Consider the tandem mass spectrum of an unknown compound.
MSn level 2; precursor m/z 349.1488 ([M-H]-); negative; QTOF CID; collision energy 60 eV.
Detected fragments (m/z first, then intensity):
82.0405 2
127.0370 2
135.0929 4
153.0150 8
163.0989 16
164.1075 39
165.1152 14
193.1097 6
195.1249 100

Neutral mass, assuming [M-H]-: 349.1488 + 1.0073 = 350.1561 Da.
Formula: C17H20F2N4O2, +1.8 ppm, RDBE 9 (one of 61 candidates at 10 ppm).
Breaking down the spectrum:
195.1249 C9H15N4O-, loss of C8H4F2O
193.1097 C9H13N4O-, loss of C8H6F2O
163.0989 C8H11N4-, loss of C9H8F2O2
135.0929 C8H11N2-, loss of C9H8F2N2O2
Which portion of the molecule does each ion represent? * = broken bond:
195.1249 *N1CCCCC1c1nc(COC)n[nH]1
193.1097 *N1CCCCC1c1nc(COC)n[nH]1
163.0989 *Cc1n[nH]c(C2CCCCN2*)n1
So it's COCc1n[nH]c(C2CCCCN2C(=O)Cc2cc(F)ccc2F)n1, which fits C17H20F2N4O2.
